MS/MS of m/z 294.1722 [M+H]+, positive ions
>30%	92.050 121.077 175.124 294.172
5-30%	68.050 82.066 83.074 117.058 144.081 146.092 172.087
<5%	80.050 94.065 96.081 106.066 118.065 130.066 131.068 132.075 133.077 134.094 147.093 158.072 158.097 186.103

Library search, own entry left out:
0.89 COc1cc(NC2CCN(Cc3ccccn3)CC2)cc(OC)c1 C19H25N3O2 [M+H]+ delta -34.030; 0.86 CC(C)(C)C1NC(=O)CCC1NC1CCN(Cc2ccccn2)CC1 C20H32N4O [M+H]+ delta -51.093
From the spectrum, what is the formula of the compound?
C17H19N5
What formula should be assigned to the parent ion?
C17H20N5+
Assigned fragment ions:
175.124 C11H15N2+, 172.087 C10H10N3+, 144.081 C10H10N+, 121.077 C7H9N2+, 92.050 C6H6N+
Name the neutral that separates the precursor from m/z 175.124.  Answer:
C6H5N3
What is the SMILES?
N#Cc1cccnc1NC1CCN(Cc2ccccn2)CC1
Identify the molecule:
2-({1-[(pyridin-2-yl)methyl]piperidin-4-yl}amino)pyridine-3-carbonitrile
Instrument:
Bruker timsTOF Pro 2
Which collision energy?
20/40/60 eV combined
CCS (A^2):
176.4
